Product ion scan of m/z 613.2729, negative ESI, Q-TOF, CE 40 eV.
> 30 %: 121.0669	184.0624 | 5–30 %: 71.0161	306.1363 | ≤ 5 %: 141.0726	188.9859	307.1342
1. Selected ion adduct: [2M-H]-
2. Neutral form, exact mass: 307.1420
3. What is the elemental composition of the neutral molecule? C16H21NO5
4. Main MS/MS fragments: 306.1363 C16H20NO5-; 184.0624 C8H10NO4-; 121.0669 C8H9O-
5. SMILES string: Cc1ccc(OCCC(=O)N2CCOCC2C(=O)O)cc1C
